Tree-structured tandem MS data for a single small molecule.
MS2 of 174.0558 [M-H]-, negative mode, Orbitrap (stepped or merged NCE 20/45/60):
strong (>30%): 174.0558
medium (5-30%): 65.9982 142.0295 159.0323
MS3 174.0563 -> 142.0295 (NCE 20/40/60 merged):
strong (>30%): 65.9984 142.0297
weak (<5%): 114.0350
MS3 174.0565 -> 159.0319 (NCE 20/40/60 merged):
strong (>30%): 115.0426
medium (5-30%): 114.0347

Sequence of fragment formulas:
C10H8NO2- -(CH4O)-> C9H4NO-
C10H8NO2- -(CH3)-> C9H5NO2-
Q: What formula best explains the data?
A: C10H9NO2
Q: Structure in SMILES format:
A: COC(=O)c1c[nH]c2ccccc12
Q: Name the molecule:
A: Methyl indole-3-carboxylate
